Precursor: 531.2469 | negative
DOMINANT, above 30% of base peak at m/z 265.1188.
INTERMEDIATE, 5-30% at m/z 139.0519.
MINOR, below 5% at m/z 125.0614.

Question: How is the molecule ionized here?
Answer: [2M-H]-
Question: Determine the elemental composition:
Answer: C13H18N2O4
Question: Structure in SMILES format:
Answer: Cc1noc(C)c1C(=O)NC1CCC(C(=O)O)CC1
Question: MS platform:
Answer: Bruker timsTOF Pro 2
Question: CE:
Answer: stepped 20/40/60 eV
Question: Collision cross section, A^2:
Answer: 235.1
